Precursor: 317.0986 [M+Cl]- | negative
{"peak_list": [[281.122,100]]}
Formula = C13H16F2N4O
Rdbe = 7
Smiles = N#Cc1ccc(C(=O)NC2CCN(CC(F)F)CC2)[nH]1
Instrument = Orbitrap ID-X
Collision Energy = NCE 15%
